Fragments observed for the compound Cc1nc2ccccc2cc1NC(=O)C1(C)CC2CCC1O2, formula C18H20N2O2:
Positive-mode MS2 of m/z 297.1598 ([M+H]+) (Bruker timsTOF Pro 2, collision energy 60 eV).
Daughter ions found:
strong (>30%): 91.0549 [C7H7+] 117.0577 [C8H7N+] 130.0656 [C9H8N+] 131.0728 132.0807 157.0769 [C10H9N2+] 158.0842 [C10H10N2+] 159.0917 [C10H11N2+] 185.0713 [C11H9N2O+]
medium (5-30%): 77.0390 [C6H5+] 144.0778 199.0868 [C12H11N2O+]
CCS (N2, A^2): 174.3
